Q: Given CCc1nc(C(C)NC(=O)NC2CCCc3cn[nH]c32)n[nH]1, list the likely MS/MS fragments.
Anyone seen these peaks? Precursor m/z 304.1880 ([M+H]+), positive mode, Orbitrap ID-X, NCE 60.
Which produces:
94.0649=12 [C6H8N+]; 96.0554=2 [C4H6N3+]; 98.0710=13 [C4H8N3+]; 109.0632=3 [C5H7N3+]; 121.0758=100 [C7H9N2+]; 124.0866=93 [C6H10N3+]; 142.0972=4
